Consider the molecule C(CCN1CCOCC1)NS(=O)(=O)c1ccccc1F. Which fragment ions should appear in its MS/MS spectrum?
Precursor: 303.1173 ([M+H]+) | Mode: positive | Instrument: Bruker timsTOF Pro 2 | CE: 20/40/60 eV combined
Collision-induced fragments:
Big peaks | 158.991 [C6H4FO2S+], 303.118 [C13H20FN2O3S+]
Mid-size peaks | 95.029 [C6H4F+], 100.076 [C5H10NO+], 188.018 [C7H7FNO2S+]
Small peaks | 75.024, 111.024, 123.036, 128.107 [C7H14NO+], 216.049 [C9H11FNO2S+]
Ion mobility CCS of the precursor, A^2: 161.9
